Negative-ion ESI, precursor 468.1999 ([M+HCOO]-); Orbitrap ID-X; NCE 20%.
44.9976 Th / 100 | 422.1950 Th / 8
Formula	C21H25N7O3
Neutral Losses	CH2O2 (formic acid from the adduct) to 422.1950
Smiles	c12ccc(N3CC4CN(C(=O)NCc5ccc(OC)c(OC)c5)CC4C3)nn1cnn2
